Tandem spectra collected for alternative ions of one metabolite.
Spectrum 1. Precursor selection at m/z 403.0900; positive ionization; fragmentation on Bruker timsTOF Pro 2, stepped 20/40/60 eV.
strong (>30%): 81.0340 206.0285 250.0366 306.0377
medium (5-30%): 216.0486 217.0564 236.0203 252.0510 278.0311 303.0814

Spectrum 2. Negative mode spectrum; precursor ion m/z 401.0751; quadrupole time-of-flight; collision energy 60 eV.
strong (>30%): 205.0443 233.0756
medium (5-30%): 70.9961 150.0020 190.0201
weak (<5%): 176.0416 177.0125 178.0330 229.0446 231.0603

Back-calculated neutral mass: 402.0827 from 403.0900 as [M+H]+; 402.0824 from 401.0751 as [M-H]-.
Formula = C18H18N4O3S2
Fragments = from the [M-H]- precursor, 233.0756 C12H13N2OS-; 231.0603 C12H11N2OS-; 205.0443 C10H9N2OS-; 178.0330 C9H8NOS-; 176.0416 C9H8N2S-
Smiles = C1CCc2c(sc(NC(=O)c3snnc3C)c2C(=O)NCc2ccco2)C1
